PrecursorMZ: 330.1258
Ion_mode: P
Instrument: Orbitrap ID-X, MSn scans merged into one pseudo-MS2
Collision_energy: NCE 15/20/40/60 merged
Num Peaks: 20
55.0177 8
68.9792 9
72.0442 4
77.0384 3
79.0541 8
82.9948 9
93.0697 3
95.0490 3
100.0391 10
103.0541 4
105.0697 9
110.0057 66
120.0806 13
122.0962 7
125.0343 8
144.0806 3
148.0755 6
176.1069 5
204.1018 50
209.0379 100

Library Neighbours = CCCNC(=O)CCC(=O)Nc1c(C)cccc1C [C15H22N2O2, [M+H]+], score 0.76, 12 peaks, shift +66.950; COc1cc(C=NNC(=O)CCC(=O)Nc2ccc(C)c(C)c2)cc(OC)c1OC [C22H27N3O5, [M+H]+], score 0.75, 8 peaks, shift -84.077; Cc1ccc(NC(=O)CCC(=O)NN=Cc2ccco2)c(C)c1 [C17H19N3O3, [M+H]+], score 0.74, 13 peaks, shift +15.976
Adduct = [M+H]+
Neutral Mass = 329.1198
Formula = C17H19N3O2S
Fragments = 209.0379 C9H9N2O2S+; 204.1018 C12H14NO2+; 125.0343 C5H5N2O2+; 120.0806 C8H10N+; 110.0057 C5H4NS+; 105.0697 C8H9+; 100.0391 C4H6NO2+; 82.9948 C4H3S+
Smiles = Cc1ccc(NC(=O)CCC(=O)NN=Cc2cccs2)cc1C
